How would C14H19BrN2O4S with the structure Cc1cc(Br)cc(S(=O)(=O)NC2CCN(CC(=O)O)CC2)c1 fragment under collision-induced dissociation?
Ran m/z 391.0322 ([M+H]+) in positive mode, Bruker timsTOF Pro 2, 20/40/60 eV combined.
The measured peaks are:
m/z 83.0740 3 "C5H9N+"; 88.0403 16 "C3H6NO2+"; 96.0813 19 "C6H10N+"; 114.0554 6 "C5H8NO2+"; 114.0918 7 "C6H12NO+"; 142.0868 70 "C7H12NO2+"; 345.0273 6 "C13H18BrN2O2S+"; 391.0330 100 "C14H20BrN2O4S+"
Ion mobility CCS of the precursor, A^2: 184.1
